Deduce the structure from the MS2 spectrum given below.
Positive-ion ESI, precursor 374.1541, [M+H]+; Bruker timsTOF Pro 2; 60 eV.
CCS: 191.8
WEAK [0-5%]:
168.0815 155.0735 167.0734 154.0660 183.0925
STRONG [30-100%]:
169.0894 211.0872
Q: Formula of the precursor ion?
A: C19H24N3O3S+
Q: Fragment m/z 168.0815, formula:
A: C12H10N+
Q: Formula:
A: C19H23N3O3S
Q: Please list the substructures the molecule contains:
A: sulfone, urea, benzene ring, pyridine
Q: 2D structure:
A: CC1CN(C(=O)NCc2ccc(-c3ccncc3)cc2)CCS(=O)(=O)C1
